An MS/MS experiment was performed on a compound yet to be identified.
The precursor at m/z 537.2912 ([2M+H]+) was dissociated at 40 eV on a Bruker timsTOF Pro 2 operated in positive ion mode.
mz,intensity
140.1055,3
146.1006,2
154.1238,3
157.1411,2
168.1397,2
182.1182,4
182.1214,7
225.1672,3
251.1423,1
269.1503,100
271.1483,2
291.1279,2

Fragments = 269.1503 C13H21N2O4+, 182.1182 C10H16NO2+, 154.1238 C9H16NO+
Formula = C13H20N2O4
Rdbe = 5
Smiles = O=C1NC(C(=O)N2CCC3(CCOCC3)CC2)CO1
